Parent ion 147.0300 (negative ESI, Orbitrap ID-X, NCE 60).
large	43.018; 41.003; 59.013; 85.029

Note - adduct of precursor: [M-H]-. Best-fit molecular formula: C5H8O5. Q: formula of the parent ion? C5H7O5-. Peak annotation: 85.029 C4H5O2-; 59.013 C2H3O2-; 43.018 C2H3O-; 41.003 C2HO-. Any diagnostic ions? 59.013 = acetate or sugar cross-ring ion. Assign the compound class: Hydroxy acids and derivatives. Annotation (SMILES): O=C(O)CC(O)CC(=O)O. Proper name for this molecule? 3-HYDROXYGLUTARIC ACID. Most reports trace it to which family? Hominidae.
